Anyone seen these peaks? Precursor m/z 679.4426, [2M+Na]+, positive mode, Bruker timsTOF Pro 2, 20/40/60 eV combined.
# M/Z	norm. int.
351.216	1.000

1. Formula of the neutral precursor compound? C19H28N4O
2. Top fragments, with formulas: 351.216 C19H28N4NaO+
